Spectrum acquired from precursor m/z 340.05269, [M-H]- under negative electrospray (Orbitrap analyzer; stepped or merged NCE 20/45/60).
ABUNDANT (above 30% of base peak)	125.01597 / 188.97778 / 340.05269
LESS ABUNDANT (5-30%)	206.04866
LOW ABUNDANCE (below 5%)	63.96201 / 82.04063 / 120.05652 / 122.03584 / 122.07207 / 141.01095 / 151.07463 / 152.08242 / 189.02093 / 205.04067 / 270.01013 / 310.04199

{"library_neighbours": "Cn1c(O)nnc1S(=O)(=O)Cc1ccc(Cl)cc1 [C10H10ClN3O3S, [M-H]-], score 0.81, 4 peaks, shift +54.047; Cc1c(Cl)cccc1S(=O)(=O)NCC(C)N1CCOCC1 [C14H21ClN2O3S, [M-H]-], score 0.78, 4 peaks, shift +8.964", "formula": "C14H16ClN3O3S", "smiles": "Cc1cc(S(=O)(=O)Nc2ccnn2C2CCOC2)ccc1Cl"}
